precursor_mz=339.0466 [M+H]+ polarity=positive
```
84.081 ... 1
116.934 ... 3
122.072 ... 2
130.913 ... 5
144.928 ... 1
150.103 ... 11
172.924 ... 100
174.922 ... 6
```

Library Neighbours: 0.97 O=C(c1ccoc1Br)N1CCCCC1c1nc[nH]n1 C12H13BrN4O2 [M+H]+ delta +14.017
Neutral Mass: 338.0378
Formula: C13H15BrN4O2
Smiles: Cc1nc(C2CCCCN2C(=O)c2ccoc2Br)n[nH]1
Instrument: Bruker timsTOF Pro 2
Collision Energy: 40 eV
